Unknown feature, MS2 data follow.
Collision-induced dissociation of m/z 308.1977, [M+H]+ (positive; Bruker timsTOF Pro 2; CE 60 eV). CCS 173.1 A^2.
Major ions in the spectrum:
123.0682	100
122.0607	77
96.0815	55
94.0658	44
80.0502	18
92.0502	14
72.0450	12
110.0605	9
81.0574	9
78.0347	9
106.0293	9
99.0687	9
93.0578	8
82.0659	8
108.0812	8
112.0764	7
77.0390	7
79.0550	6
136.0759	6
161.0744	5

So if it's [M+H]+, the molecule itself is 308.1977 - 1.0073 = 307.1904 Da.
Of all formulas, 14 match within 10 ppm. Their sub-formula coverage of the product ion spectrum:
C16H25N3O3 +2.7 ppm, 99%
C9H22FN9O2 +7.7 ppm, 72%
C11H23F2N7O -9.1 ppm, 72%
C16H25N3O3 accounts for the largest share of fragment intensity and is selected (+2.7 ppm, RDBE 6).
Working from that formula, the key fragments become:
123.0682 C7H9NO+, loss of C9H17N2O2
122.0607 C7H8NO+, loss of C9H18N2O2
110.0605 C6H8NO+, loss of C10H18N2O2
96.0815 C6H10N+, loss of C10H16N2O3
94.0658 C6H8N+, loss of C10H18N2O3
92.0502 C6H6N+, loss of C10H20N2O3
81.0574 C5H7N+, loss of C11H19N2O3
80.0502 C5H6N+, loss of C11H20N2O3
72.0450 C3H6NO+, loss of C13H20N2O2
This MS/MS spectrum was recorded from COc1ccnc(CN2CCCC(O)(CC(=O)N(C)C)C2)c1, which has the formula C16H25N3O3.
